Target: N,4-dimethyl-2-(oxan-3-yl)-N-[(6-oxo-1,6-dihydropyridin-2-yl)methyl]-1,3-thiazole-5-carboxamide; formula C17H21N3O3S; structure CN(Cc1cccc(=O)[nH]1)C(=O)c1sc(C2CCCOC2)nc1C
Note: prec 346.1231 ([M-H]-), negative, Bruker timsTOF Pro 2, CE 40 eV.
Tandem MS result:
strong (>30%): 202.0745 108.0457 [C6H6NO-] 94.0304 [C5H4NO-] 235.0557 [C11H11N2O2S-] 201.0670 331.1005 [C16H17N3O3S-] 220.0308 70.9966
Ion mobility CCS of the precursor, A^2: 186.8
